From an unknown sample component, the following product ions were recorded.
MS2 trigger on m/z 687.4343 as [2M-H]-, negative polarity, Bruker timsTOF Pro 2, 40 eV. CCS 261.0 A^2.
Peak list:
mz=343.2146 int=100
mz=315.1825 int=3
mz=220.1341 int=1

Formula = C19H28N4O2
Name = 3-({[(4-ethyl-5-methyl-4H-1,2,4-triazol-3-yl)methyl](4-hydroxycyclohexyl)amino}methyl)phenol
Smiles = CCn1c(C)nnc1CN(Cc1cccc(O)c1)C1CCC(O)CC1
